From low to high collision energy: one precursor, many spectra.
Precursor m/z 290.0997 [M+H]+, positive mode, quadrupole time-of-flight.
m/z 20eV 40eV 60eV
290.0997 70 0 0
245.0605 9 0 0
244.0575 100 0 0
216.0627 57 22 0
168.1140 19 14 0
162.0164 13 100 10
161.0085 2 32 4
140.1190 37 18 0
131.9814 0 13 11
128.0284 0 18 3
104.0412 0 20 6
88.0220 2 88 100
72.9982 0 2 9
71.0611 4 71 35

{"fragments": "244.0575 C9H14N3OS2+; 216.0627 C8H14N3S2+; 162.0164 C4H8N3S2+; 128.0284 C4H6N3S+", "formula": "C11H19N3O2S2", "smiles": "CCCC(Sc1nnc(N(C)C)s1)C(=O)OCC", "name": "ethyl 2-{[5-(dimethylamino)-1,3,4-thiadiazol-2-yl]sulfanyl}pentanoate"}
